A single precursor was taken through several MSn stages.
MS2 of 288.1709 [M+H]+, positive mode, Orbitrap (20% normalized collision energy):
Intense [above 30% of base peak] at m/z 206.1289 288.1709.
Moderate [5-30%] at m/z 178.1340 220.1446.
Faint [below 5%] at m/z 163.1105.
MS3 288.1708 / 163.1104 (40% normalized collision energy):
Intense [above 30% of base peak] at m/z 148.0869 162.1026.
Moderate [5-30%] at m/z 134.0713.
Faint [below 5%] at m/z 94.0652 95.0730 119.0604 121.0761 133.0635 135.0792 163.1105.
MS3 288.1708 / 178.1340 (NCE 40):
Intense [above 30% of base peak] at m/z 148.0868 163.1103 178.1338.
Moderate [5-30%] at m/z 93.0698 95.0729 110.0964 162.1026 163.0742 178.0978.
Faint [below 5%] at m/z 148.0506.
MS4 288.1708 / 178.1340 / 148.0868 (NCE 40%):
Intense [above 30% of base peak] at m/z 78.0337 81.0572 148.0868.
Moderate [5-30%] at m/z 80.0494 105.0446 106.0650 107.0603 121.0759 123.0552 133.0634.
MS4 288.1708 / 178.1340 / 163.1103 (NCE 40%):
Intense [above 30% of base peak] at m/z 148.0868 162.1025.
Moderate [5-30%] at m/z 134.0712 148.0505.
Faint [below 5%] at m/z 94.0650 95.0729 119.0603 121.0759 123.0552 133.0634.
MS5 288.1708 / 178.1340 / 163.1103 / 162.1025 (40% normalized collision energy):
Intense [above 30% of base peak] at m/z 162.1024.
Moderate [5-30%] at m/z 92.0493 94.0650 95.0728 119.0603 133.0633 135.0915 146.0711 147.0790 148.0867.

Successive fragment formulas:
C16H22N3O2+, minus C7H9O2 gives C9H13N3+
C16H22N3O2+, minus C6H6O2 gives C10H16N3+, minus C2H6 gives C8H10N3+
C16H22N3O2+, minus C6H6O2 gives C10H16N3+, minus CH3 gives C9H13N3+, minus H gives C9H12N3+
Formula	C16H21N3O2
Smiles	CC(C)(C)c1ccnc(N2CCOC(c3ccco3)C2)n1
